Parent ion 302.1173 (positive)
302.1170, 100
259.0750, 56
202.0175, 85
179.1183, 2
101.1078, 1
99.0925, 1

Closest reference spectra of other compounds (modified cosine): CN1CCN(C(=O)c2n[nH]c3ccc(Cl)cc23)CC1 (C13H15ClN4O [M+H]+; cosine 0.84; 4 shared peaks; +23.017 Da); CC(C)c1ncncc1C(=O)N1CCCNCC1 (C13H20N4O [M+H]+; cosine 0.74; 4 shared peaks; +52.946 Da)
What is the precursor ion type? [M+H]+
MONOISOTOPIC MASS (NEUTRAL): 301.1096
Molecular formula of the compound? C12H19N3O4S
Molecular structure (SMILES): N(C)S(=O)(=O)c1cc(C(=O)N2CCCNCC2)c(C)o1
Instrument: Bruker timsTOF Pro 2
Which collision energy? 20 eV
Collision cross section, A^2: 178.2
